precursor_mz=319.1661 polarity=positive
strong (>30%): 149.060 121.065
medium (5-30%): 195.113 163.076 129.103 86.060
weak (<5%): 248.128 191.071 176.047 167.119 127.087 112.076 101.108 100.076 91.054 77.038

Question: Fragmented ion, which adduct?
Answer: [M+H]+
Question: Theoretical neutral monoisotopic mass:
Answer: 318.1580
Question: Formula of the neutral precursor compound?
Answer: C17H22N2O4
Question: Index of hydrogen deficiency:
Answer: 8
Question: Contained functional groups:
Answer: amide, lactam, methoxy, benzene ring, piperazine
Question: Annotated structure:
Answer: COc1ccc2c(c1)OCC2CC(=O)N1CCN(C)C(=O)C1C
Question: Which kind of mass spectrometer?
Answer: Bruker timsTOF Pro 2
Question: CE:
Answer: 40 eV
Question: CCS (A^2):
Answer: 172.1
